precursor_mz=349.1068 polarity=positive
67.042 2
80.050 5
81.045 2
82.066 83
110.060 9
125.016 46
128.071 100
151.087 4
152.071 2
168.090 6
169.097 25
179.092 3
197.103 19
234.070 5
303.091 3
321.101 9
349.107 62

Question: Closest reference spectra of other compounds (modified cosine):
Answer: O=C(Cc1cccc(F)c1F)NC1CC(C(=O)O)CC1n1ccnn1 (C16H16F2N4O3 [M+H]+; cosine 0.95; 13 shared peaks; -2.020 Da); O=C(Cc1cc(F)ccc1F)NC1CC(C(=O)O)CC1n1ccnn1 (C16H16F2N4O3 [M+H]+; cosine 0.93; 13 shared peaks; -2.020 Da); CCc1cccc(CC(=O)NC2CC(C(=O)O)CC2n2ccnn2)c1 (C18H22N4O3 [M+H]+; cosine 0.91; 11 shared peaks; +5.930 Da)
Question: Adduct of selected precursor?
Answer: [M+H]+
Question: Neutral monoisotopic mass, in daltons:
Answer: 348.0989
Question: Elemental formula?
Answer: C16H17ClN4O3
Question: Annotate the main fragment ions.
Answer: 197.103 C8H13N4O2+, 128.071 C6H10NO2+, 125.016 C7H6Cl+, 110.060 C6H8NO+, 82.066 C5H8N+
Question: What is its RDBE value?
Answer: 10
Question: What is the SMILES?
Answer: O=C(Cc1ccc(Cl)cc1)NC1CC(C(=O)O)CC1n1ccnn1
Question: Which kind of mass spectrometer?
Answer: Bruker timsTOF Pro 2
Question: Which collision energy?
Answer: 20/40/60 eV combined
Question: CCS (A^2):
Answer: 171.8
